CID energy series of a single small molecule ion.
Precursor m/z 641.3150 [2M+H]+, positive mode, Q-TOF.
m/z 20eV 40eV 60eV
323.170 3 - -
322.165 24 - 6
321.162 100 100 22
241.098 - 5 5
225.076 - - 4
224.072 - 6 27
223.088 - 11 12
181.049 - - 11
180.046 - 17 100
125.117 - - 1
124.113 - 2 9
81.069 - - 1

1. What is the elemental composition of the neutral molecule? C17H21FN2O3
2. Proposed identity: N-[4-fluoro-3-(octahydro-2H-1,4-benzoxazine-4-carbonyl)phenyl]acetamide
3. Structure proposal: CC(=O)Nc1ccc(F)c(C(=O)N2CCOC3CCCCC32)c1
